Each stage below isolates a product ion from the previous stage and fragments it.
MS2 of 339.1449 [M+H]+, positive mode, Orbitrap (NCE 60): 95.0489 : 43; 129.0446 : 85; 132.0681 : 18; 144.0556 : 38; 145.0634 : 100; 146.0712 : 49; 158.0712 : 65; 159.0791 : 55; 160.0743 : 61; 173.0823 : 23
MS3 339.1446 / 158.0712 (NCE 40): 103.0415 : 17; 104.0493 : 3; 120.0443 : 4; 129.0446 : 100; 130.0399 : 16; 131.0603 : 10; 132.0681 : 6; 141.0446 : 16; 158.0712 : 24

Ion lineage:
C18H19N4O3+, minus C9H11NO3 gives C9H8N3+
formula: C18H18N4O3
smiles: CCOc1ccccc1OCC(=O)NN=C1N=C(N)c2ccccc21
